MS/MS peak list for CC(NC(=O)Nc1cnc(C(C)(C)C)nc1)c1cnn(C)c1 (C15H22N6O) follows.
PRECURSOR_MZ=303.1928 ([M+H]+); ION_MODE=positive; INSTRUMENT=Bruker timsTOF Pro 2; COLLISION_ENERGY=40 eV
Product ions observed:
strong (>30%): 178.0981 [C9H12N3O+] 109.0765 [C6H9N2+] 152.1187 [C8H14N3+]
medium (5-30%): 163.0744 137.0951 122.0355 [C5H4N3O+]
weak (<5%): 162.0666 [C8H8N3O+] 137.0718 [C7H9N2O+] 195.1248 [C9H15N4O+] 148.0515 [C7H6N3O+] 96.0560 [C4H6N3+] 151.0866
